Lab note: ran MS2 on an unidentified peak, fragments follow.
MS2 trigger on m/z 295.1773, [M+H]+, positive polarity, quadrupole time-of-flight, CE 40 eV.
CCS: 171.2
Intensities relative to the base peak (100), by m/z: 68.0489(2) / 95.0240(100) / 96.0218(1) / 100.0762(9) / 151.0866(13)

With [M+H]+ as the ion type, we get M = 295.1773 - 1.0073 = 294.1700.
Taking C14H22N4O3 from the 14 candidates at 10 ppm (+2.8 ppm error, RDBE 6).
Which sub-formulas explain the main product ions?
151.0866 C8H11N2O+, loss of C6H12N2O2
100.0762 C5H10NO+, loss of C9H13N3O2
95.0240 C4H3N2O+, loss of C10H20N2O2
Here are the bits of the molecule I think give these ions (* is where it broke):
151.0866 *C(=O)c1cnn(C(C)(C)C)c1
100.0762 *C1CC(OC)CN1*
95.0240 *C(=O)c1cnn(*)c1
Everything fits COC1CC(C(N)=O)N(C(=O)c2cnn(C(C)(C)C)c2)C1, a C14H22N4O3 molecule.
